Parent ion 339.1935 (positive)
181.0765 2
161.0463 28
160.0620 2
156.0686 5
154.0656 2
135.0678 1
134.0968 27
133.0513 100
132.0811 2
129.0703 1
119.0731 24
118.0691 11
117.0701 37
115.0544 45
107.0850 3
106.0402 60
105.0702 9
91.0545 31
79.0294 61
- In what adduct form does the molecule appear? [M+H]+
- Neutral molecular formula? C18H22N6O
- Main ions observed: 133.0513 C6H5N4+; 117.0701 C9H9+; 115.0544 C9H7+
- Calculate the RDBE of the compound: 11
- Groups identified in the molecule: amide, tertiary amine, benzene ring, pyrimidine
- 2D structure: Cc1ccc(C(CNC(=O)Cc2nc3ncccn3n2)N(C)C)cc1
- Structure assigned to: N-[2-(dimethylamino)-2-(4-methylphenyl)ethyl]-2-{[1,2,4]triazolo[1,5-a]pyrimidin-2-yl}acetamide
- Instrument: Bruker timsTOF Pro 2
- Energy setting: 60 eV
- Collision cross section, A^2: 179.4
